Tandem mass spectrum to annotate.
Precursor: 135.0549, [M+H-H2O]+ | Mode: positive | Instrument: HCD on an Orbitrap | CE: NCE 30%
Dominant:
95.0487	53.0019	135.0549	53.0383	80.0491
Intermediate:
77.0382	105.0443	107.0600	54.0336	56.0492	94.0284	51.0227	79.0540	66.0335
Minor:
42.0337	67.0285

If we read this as [M+H-H2O]+, the neutral should be 135.0549 + 17.0033 = 152.0582 Da.
The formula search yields C7H8N2O2 as the only fit within 5 ppm (error -2.6 ppm; RDBE 5).
Working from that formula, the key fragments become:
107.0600 C6H7N2+, loss of carbon monoxide (CO)
105.0443 C6H5N2+, loss of formaldehyde (CH2O)
67.0285 C3H3N2+, loss of C4H4O
Annotated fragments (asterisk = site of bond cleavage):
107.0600 *c1cc(C2CC2)[nH]n1
105.0443 *c1cc(C2CC2)[nH]n1
67.0285 *c1cc(*)[nH]n1
Identity: 3-cyclopropyl-1H-pyrazole-5-carboxylic acid, C7H8N2O2, structure O=C(O)c1cc(C2CC2)[nH]n1.
